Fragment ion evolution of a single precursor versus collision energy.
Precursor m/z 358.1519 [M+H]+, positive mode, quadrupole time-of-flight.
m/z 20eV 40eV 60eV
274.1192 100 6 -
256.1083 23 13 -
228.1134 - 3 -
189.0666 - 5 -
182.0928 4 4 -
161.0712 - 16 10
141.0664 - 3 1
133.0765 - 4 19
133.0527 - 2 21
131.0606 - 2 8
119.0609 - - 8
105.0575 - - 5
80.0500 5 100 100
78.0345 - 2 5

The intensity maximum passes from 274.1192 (C14H16N3O3+) at low energy to 80.0500 (C5H6N+) at high energy.
{"fragments": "274.1192 C14H16N3O3+; 256.1083 C14H14N3O2+; 161.0712 C9H9N2O+; 133.0765 C8H9N2+; 133.0527 C6H5N4+; 80.0500 C5H6N+", "formula": "C17H19N5O4", "smiles": "N1(C(=O)CN2CC(O)CC2c2nc(C)no2)CC(=O)Nc2ccccc21"}
